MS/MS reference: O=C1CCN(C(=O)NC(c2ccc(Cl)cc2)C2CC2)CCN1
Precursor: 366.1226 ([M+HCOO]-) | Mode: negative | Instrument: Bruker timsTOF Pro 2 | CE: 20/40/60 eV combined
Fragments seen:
**Intense, above 30% of base peak** 113.0736, 320.1155 [C16H19ClN3O2-]
**Moderate, 5-30%** 321.1229 [C16H20ClN3O2-]
Collision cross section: 187.3
